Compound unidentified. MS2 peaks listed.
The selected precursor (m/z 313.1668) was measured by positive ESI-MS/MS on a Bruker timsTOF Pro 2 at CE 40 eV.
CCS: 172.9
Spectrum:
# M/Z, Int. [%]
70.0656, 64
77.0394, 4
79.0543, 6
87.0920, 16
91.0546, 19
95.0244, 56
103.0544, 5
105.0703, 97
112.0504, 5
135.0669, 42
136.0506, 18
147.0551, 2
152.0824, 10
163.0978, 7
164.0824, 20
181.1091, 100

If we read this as [M+H]+, the neutral should be 313.1668 - 1.0073 = 312.1595 Da.
Accurate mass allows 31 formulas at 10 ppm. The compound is C17H20N4O2 (+2.9 ppm, 10 rings plus double bonds).
Fragment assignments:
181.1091 C8H13N4O+, loss of C9H8O
135.0669 C6H7N4+, loss of C11H14O2
105.0703 C8H9+, loss of C9H12N4O2
95.0244 C4H3N2O+, loss of C13H18N2O
70.0656 C4H8N+, loss of C13H13N3O2; pyrrolinium (proline/pyrrolidine immonium)
The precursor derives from N-[1-(3-phenylpropanoyl)pyrrolidin-3-yl]-1H-pyrazole-3-carboxamide (C17H20N4O2), SMILES O=C(NC1CCN(C(=O)CCc2ccccc2)C1)c1cc[nH]n1.
